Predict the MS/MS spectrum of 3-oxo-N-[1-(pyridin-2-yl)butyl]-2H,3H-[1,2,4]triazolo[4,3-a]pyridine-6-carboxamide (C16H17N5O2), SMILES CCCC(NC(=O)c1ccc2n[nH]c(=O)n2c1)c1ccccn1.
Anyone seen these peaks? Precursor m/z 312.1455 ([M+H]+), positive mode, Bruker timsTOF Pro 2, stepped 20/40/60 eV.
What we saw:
(78.034,6),(92.050,11),(93.058,26)
(106.029,3),(106.066,2),(118.066,16)
(119.073,9),(134.036,14),(134.097,100)
(162.031,30),(179.057,4),(312.146,53)
